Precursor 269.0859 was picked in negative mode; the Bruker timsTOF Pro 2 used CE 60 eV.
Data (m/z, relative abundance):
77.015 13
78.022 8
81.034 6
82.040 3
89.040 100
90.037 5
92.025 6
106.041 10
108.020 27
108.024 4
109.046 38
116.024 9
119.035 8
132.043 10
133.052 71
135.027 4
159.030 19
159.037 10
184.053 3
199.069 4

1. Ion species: [M-H]-
2. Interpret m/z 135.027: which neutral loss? C6H6N4
3. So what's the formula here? C14H11FN4O
4. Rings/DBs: 11
5. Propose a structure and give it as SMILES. Cc1cc(F)ccc1C(=O)Nc1ccc2nncn2c1
